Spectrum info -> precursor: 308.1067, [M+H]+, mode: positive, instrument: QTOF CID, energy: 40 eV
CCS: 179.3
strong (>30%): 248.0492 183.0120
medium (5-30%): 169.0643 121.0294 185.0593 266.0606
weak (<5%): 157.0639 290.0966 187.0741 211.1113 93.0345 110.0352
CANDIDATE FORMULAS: C14H17N3O3S (+1.2 ppm), C11H18FN3O4S (-2.5 ppm), C11H21ClF3NOS (+3.2 ppm), C14H14FN3O4 (+8.4 ppm), C11H21N3O3S2 (-9.8 ppm); 47 CHNOPSFCl formulas within 10 ppm
FORMULA: C14H17N3O3S
FRAGMENTS: 290.0966 C14H16N3O2S+, 266.0606 C11H12N3O3S+, 248.0492 C11H10N3O2S+, 183.0120 C8H7O3S+
RDBE: 8
SMILES: n1c(NC(=O)c2ccc(S(C)(=O)=O)cc2)ccn1C(C)C
